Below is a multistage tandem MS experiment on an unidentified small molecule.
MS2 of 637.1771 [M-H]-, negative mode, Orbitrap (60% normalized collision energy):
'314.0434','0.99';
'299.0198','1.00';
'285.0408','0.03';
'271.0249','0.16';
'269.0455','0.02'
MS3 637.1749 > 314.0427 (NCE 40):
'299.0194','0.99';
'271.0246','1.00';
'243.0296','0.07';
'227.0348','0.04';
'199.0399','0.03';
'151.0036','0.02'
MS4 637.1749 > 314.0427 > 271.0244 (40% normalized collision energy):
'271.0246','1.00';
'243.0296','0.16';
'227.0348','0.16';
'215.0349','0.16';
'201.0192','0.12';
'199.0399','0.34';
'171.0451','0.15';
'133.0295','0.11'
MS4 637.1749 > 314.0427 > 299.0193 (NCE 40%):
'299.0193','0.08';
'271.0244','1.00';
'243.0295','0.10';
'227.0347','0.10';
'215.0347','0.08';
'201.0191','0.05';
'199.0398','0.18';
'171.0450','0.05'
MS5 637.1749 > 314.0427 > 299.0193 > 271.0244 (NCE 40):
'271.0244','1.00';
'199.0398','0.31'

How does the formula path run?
C29H33O16- -(C13H23O9)-> C16H10O7- -(C2H3O)-> C14H7O6-
C29H33O16- -(C13H23O9)-> C16H10O7- -(CH3)-> C15H7O7- -(CO)-> C14H7O6-
Q: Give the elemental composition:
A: C29H34O16
Q: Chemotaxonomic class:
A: Flavonoids
Q: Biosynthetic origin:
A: Shikimates and Phenylpropanoids; Flavonoids
Q: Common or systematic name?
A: Ombuoside
Q: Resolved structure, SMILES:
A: COc1cc(O)c2c(=O)c(OC3OC(COC4OC(C)C(O)C(O)C4O)C(O)C(O)C3O)c(-c3ccc(OC)c(O)c3)oc2c1
Q: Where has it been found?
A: Gynostemma pentaphyllum
